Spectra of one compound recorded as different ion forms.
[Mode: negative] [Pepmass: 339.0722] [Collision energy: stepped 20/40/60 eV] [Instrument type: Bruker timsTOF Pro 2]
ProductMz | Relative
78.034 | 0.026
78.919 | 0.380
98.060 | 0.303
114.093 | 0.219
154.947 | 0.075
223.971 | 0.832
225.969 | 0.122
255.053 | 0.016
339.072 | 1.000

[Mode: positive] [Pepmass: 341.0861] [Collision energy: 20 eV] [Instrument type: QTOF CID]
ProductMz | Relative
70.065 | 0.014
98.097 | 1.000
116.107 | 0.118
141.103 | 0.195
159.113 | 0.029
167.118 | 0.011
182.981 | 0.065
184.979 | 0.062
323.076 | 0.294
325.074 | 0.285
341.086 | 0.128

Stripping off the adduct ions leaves 340.0795 from 339.0722 as [M-H]-, 340.0788 from 341.0861 as [M+H]+.
Formula: C15H21BrN2O2
Fragments: from the [M+H]+ precursor, 323.076 C15H20BrN2O+; 182.981 C8H8Br+; 141.103 C7H13N2O+; 116.107 C6H14NO+; 98.097 C6H12N+
Smiles: CC(NC(=O)N1CCCC(C)(O)C1)c1ccc(Br)cc1
